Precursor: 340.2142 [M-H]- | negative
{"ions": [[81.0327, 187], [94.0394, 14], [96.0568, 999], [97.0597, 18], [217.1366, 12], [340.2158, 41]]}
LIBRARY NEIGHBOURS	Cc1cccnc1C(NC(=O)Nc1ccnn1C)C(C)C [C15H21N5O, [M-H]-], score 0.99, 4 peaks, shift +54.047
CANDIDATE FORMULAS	C19H27N5O (-0.2 ppm), C14H27F4N5 (+3.6 ppm), C16H33F2NO2S (+4.3 ppm), C15H33ClFN3O2 (-9.0 ppm); 18 CHNOPSFCl formulas within 10 ppm
FORMULA	C19H27N5O
FRAGMENTS	96.0568 C4H6N3-
GROUPS	urea; benzene ring
SMILES	CCc1nncn1CCNC(=O)NC(C)c1ccc2c(c1)CCCC2
INSTRUMENT	Bruker timsTOF Pro 2
COLLISION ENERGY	20/40/60 eV combined
CCS	192.6
